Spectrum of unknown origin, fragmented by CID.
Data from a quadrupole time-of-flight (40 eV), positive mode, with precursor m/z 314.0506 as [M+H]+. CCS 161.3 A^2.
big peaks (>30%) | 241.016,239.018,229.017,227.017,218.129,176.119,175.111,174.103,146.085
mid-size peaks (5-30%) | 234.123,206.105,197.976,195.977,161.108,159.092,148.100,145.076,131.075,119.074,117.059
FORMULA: C12H16BrN3O2
SMILES: CN(C)c1ncc(Br)c2c1CN(C(=O)CO)CC2
